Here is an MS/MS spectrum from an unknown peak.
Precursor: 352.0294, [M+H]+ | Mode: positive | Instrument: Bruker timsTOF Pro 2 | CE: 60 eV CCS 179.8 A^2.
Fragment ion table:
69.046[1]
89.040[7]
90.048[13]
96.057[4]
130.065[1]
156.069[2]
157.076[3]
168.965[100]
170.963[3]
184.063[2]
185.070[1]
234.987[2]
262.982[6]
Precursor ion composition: C14H15BrN3O3+. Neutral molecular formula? C14H14BrN3O3. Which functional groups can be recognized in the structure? ester, amide, methoxy, benzene ring, pyrazole, aryl bromide. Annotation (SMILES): COC(=O)Cn1cc(NC(=O)Cc2ccc(Br)cc2)cn1.
